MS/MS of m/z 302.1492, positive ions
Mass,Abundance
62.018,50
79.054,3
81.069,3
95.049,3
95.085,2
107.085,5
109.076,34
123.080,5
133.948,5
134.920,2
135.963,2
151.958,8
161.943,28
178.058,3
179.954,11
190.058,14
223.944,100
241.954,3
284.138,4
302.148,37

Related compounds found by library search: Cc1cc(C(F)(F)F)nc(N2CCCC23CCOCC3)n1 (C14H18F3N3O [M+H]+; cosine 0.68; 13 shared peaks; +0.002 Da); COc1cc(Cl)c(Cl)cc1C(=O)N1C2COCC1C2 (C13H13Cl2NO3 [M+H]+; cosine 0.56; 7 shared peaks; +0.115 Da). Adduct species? [M+H]+. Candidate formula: C16H19N3O3. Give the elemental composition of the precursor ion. C16H20N3O3+. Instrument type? Orbitrap ID-X. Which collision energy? NCE 20.
